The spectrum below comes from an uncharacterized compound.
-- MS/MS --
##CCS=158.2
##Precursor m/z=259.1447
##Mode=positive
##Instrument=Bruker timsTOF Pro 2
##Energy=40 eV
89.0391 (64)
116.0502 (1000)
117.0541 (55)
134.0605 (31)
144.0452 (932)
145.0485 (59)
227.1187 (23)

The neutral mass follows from [M+H]+ as 259.1447 - 1.0073 = 258.1374 Da.
Neutral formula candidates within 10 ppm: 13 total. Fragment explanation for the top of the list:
C6H20FN6O2P +1.9 ppm, 51%
C15H18N2O2 +2.3 ppm, 95%
C8H15FN8O +8.3 ppm, 49%
Best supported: C15H18N2O2, mass error +2.3 ppm, RDBE 8.
The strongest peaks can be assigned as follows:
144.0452 C9H6NO+, loss of C6H13NO
116.0502 C8H6N+, loss of C7H13NO2
Which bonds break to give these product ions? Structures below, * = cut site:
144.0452 *C(=O)c1cccc2cc[nH]c12
116.0502 *c1cccc2cc[nH]c12
The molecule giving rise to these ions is COCC1CCCN1C(=O)c1cccc2cc[nH]c12 (C15H18N2O2).
